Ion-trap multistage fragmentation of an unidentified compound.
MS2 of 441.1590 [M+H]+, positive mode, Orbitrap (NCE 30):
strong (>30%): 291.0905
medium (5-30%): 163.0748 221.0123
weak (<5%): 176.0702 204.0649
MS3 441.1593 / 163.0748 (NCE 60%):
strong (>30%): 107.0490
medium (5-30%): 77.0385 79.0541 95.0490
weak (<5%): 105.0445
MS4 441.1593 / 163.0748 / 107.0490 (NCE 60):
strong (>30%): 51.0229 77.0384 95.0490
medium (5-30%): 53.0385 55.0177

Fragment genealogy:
C22H25N4O4S+, minus C12H14N4O2S gives C10H11O2+, minus C3H4O gives C7H7O+
Q: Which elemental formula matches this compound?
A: C22H24N4O4S
Q: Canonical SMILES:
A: CCOc1ccc(C(=O)Cn2nc3n(CCC(C)C)c(=O)c4sccc4n3c2=O)cc1
